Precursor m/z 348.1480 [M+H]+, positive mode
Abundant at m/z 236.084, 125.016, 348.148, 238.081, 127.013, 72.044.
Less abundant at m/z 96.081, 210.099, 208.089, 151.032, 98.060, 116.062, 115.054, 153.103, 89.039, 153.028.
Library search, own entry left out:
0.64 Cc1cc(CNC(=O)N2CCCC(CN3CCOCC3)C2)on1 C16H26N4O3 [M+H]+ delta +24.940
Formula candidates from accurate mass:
C13H25ClF3N3S (-0.7 ppm), C18H22ClN3O2 (+1.9 ppm), C17H22N3O3P (+2.4 ppm), C11H18F5N5O2 (+7.7 ppm); 66 CHNOPSFCl formulas within 10 ppm
Which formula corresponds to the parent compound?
C18H22ClN3O2
Which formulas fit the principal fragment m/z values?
236.084 C13H15ClNO+; 208.089 C12H15ClN+; 125.016 C7H6Cl+; 96.081 C6H10N+; 72.044 C3H6NO+
Which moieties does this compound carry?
urea; benzene ring; aryl chloride
Resolved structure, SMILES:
c1cc(C2CCCCCN2C(=O)Nc2c(C)noc2C)ccc1Cl
Proper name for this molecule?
2-(4-chlorophenyl)-N-(3,5-dimethyl-1,2-oxazol-4-yl)azepane-1-carboxamide
Instrument:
Bruker timsTOF Pro 2
Collision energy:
20/40/60 eV combined
CCS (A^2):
180.9
